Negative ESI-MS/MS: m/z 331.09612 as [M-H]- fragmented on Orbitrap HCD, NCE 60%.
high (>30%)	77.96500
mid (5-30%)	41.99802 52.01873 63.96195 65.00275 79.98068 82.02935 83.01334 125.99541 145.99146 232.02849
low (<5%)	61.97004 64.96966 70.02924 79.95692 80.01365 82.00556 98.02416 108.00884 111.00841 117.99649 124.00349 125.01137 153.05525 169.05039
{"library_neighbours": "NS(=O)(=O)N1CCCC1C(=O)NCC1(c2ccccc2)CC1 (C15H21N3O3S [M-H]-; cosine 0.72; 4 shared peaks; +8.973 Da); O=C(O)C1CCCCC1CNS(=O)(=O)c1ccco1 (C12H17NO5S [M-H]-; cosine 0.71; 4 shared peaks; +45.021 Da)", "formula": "C13H20N2O6S", "precursor_ion": "C13H19N2O6S-", "fragments": "232.02849 C8H10NO5S-, 145.99146 C4H4NO3S-, 79.98068 H2NO2S-, 77.96500 NO2S-, 65.00275 C4HO-, 63.96195 O2S-, 52.01873 C3H2N-, 41.99802 CNO-", "diagnostic_ions": "41.99802 = cyanate", "smiles": "CCCCNC(=O)NS(=O)(=O)c1ccc(C(=O)OC(C)C)o1"}
